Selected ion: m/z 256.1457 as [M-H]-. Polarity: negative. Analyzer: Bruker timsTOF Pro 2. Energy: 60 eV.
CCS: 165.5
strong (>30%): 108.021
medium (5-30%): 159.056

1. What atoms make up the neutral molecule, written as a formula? C15H19N3O
2. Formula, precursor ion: C15H18N3O-
3. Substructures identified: amide; benzene ring; pyrazole
4. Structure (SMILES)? CCC(C)n1nccc1NC(=O)c1cccc(C)c1
5. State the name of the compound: N-[1-(butan-2-yl)-1H-pyrazol-5-yl]-3-methylbenzamide
